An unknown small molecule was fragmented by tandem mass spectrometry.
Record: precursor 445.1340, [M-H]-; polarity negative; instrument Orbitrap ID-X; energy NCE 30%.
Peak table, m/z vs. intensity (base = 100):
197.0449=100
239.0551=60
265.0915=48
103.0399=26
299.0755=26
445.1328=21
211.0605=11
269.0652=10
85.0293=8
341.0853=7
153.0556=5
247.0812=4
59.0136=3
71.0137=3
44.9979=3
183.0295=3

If [M-H]- is correct, the neutral compound is 445.1340 + 1.0073 = 446.1413 Da.
129 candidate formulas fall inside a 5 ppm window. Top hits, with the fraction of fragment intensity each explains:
C18H21F3N4O6 -0.1 ppm, 100%
C16H18N10O6 +0.4 ppm, 100%
C20H27FO8S +0.5 ppm, 100%
C16H26N6O5S2 +1.5 ppm, 100%
C19H26O12 -2.6 ppm, 100%
Parsimony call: C19H26O12 (-2.6 ppm, RDBE 7) beats C16H18N10O6, which covers the fragments equally but needs more heteroatom kinds.
How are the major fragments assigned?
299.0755 C13H15O8-, loss of C6H10O4
265.0915 C10H17O8-, loss of C9H8O4
239.0551 C11H11O6-, loss of C8H14O6
197.0449 C9H9O5-, loss of C10H16O7
103.0399 C4H7O3-, loss of C15H18O9
Structure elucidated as COc1cc(C(=O)OCC2OC(OC(C)(C)C(=O)O)C(O)C(O)C2O)cc(OC)c1O; its formula is C19H26O12.
